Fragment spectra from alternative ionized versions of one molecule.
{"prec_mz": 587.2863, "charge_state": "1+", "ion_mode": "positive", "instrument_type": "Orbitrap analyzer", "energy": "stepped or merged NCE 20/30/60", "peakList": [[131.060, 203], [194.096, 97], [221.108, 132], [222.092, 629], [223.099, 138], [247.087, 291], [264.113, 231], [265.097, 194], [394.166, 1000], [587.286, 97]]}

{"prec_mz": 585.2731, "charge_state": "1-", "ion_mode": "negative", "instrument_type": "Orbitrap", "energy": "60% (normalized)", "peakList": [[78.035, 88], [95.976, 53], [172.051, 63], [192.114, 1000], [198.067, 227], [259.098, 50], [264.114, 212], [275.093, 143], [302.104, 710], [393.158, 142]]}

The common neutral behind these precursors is 586.2790 from 587.2863 as [M+H]+; 586.2804 from 585.2731 as [M-H]-.
Proposed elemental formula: C34H34N8O2. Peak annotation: from the [M-H]- precursor, 302.104 C17H12N5O-, 275.093 C16H11N4O-, 264.114 C16H14N3O-, 192.114 C10H14N3O-, 78.035 C5H4N-. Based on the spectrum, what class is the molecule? Benzenoids > Benzene and substituted derivatives > Anilides. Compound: PDGFRalpha kinase inhibitor 1. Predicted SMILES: c1ccncc1-c1ccnc(Nc2cc(NC(=O)c3ccc(CN(CCN(C)C)C(=O)c4cccnc4)cc3)ccc2C)n1.
